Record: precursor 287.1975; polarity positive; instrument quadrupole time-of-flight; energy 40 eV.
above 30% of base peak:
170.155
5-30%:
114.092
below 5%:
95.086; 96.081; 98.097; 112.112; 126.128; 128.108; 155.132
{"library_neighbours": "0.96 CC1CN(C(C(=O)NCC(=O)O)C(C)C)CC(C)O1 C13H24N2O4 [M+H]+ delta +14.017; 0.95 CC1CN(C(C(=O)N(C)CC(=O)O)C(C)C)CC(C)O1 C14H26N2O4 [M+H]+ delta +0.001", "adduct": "[M+H]+", "formula": "C14H26N2O4", "precursor_ion": "C14H27N2O4+", "smiles": "CC1CN(C(C(=O)NC(C)C(=O)O)C(C)C)CC(C)O1", "name": "(2S)-2-[2-(2,6-dimethylmorpholin-4-yl)-3-methylbutanamido]propanoic acid"}
